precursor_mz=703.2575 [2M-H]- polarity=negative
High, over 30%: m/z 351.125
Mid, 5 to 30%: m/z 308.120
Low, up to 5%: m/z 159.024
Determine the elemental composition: C14H20N6O3S
Any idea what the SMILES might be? S(=O)(=O)(c1cc(C(N)=O)n(C)c1)N1CCN(C)C(c2ncc[nH]2)C1
Instrument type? Bruker timsTOF Pro 2
Energy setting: stepped 20/40/60 eV
CCS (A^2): 233.5
